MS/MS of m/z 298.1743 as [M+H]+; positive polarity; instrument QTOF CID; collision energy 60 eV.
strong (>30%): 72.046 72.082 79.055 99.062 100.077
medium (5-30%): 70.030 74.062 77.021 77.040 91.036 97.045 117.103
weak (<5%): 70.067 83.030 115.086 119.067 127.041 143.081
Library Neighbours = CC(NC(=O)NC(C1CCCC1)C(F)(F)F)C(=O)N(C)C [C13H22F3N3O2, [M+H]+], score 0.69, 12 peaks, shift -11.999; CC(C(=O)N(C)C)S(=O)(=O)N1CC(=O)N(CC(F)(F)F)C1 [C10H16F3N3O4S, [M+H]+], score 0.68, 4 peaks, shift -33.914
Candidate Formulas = C12H22F3N3O2 (+2.1 ppm), C9H24ClN7O2 (-3.3 ppm), C15H21F2N3O (+5.9 ppm), C18H20FN3 (+9.8 ppm); 16 CHNOPSFCl formulas within 10 ppm
Formula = C12H22F3N3O2
Fragments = 99.062 C6H8F+, 72.082 C4H10N+, 72.046 C3H6NO+
Smiles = CCC(C)C(NC(=O)NC(C)C(=O)N(C)C)C(F)(F)F
